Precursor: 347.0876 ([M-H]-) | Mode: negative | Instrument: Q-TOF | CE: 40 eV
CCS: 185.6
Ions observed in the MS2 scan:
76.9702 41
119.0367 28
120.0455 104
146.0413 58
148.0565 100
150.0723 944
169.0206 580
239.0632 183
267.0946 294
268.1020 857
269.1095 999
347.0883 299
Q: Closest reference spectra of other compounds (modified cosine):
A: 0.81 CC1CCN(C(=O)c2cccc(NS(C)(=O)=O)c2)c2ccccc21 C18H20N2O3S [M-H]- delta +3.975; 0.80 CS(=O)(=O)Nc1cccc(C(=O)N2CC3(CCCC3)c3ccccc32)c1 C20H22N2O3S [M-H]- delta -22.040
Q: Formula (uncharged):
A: C17H17FN2O3S
Q: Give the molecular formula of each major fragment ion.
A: 269.1095 C16H14FN2O-, 268.1020 C16H13FN2O-, 267.0946 C16H12FN2O-, 239.0632 C14H8FN2O-, 150.0723 C9H9FN-
Q: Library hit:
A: N-[4-(6-fluoro-1,2,3,4-tetrahydroquinoline-1-carbonyl)phenyl]methanesulfonamide
Q: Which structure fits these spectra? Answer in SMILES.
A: CS(=O)(=O)Nc1ccc(C(=O)N2CCCc3cc(F)ccc32)cc1
